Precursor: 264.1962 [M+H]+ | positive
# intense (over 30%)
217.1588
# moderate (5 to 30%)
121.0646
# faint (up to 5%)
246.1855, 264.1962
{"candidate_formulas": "C9H25N7S (-1.1 ppm), C16H25NO2 (+1.5 ppm), C13H26FNO3 (-2.8 ppm), C11H26ClN5 (+4.7 ppm)", "formula": "C16H25NO2", "fragments": "217.1588 C15H21O+; 121.0646 C8H9O+", "class": "Benzenoids / Phenol ethers", "smiles": "NCCC(O)c1cccc(OCC2CCCCC2)c1", "name": "Emixustat", "instrument": "Orbitrap ID-X", "collision_energy": "NCE 15%"}
